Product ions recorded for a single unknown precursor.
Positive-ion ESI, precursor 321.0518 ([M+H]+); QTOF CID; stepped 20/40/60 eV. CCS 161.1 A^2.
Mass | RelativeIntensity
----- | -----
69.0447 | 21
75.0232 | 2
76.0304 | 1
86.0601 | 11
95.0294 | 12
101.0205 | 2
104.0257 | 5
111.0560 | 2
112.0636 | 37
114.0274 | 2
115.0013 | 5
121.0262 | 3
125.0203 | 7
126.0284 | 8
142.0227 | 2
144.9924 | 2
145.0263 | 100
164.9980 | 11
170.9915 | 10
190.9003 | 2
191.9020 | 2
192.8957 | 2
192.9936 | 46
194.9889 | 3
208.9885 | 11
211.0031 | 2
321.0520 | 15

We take [M+H]+, so the intact neutral weighs 321.0518 - 1.0073 = 320.0445 Da.
Formula: C12H11F3N2O3S, +0.9 ppm, RDBE 7 (one of 96 candidates at 10 ppm).
The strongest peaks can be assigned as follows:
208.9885 C7H4F3O2S+, loss of C5H8N2O
192.9936 C7H4F3OS+, loss of C5H8N2O2
170.9915 C7H4FO2S+, loss of C5H8F2N2O
164.9980 C6H4F3S+, loss of C6H8N2O3
145.0263 C7H4F3+, loss of C5H8N2O3S
112.0636 C5H8N2O+, loss of C7H4F3O2S
69.0447 C3H5N2+, loss of C9H7F3O3S
Possible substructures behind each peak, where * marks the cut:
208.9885 *S(=O)(=O)c1ccccc1C(F)(F)F
145.0263 *c1ccccc1C(F)(F)F
112.0636 *Nc1c(C)noc1C
Structure: Cc1noc(C)c1NS(=O)(=O)c1ccccc1C(F)(F)F (C12H11F3N2O3S).
